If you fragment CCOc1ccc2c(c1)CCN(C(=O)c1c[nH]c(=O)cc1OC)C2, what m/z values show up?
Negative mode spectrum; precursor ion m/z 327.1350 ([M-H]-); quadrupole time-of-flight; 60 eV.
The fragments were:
Major: m/z 109.017 [C5H3NO2-] 124.041 [C6H6NO2-] 146.062 [C9H8NO-]
Moderate: m/z 81.022 [C4H3NO-] 119.050 [C8H7O-] 122.025 [C6H4NO2-] 131.038 144.046 [C9H6NO-]
CCS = 190.4
